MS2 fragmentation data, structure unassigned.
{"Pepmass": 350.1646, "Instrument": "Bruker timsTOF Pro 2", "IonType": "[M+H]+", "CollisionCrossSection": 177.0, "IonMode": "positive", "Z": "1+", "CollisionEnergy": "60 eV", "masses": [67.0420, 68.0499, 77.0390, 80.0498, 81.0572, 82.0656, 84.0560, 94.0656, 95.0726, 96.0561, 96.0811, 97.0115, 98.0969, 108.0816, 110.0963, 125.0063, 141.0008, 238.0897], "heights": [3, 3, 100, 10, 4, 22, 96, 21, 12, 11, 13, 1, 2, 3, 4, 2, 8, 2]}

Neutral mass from [M+H]+: 350.1646 - 1.0073 = 349.1573 Da.
Mass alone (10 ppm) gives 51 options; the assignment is C16H23N5O2S, error +0.2 ppm, RDBE 8.
Interpreting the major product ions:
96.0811 C6H10N+, loss of C10H14N4O2S
94.0656 C6H8N+, loss of C10H16N4O2S
84.0560 C3H6N3+, loss of C13H18N2O2S
82.0656 C5H8N+, loss of C11H16N4O2S
77.0390 C6H5+, loss of C10H19N5O2S; phenyl
These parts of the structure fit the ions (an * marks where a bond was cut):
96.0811 *CC1CCN(*)CC1
94.0656 *CC1CCN(*)CC1
84.0560 *c1cnnn1C
82.0656 *C1CCN(*)CC1
In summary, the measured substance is Cn1nncc1CNCC1CCN(S(=O)(=O)c2ccccc2)CC1, of composition C16H23N5O2S.
